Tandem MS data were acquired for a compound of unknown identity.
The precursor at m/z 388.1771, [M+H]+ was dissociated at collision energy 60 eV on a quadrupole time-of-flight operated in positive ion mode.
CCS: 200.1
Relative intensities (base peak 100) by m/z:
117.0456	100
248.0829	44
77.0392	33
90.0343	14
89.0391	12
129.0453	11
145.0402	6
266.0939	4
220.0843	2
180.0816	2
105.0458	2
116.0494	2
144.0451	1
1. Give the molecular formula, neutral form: C22H21N5O2
2. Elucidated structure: c1(-n2nc(C(=O)N3CCC4(CNC(=O)C4)C3)nc2-c2ccccc2)ccccc1
